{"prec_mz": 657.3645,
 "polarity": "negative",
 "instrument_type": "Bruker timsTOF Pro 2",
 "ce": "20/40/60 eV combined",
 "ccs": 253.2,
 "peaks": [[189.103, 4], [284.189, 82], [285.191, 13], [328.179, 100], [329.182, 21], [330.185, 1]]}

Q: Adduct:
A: [2M-H]-
Q: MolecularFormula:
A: C17H23N5O2
Q: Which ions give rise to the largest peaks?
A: 328.179 C17H22N5O2-; 284.189 C16H22N5-
Q: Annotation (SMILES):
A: C12(C(=O)O)CCCCC1CN(c1cc(CCC)nc3ncnn13)C2
